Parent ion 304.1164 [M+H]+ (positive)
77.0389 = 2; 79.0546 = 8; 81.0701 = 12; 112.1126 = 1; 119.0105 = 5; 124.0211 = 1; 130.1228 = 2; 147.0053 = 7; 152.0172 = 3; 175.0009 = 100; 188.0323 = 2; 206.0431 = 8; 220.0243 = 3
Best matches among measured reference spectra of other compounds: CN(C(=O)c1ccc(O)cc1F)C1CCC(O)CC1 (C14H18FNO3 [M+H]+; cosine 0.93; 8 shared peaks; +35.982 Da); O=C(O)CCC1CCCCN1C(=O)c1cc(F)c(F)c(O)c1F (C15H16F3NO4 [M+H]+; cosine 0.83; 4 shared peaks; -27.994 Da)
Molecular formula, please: C14H16F3NO3
Assign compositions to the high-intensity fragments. 206.0431 C8H7F3NO2+; 175.0009 C7H2F3O2+; 147.0053 C6H2F3O+; 81.0701 C6H9+; 79.0546 C6H7+
Propose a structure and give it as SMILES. CN(CC1CCCCO1)C(=O)c1cc(F)c(F)c(O)c1F
Which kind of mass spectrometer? Bruker timsTOF Pro 2
Which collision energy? 40 eV
CCS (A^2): 163.9
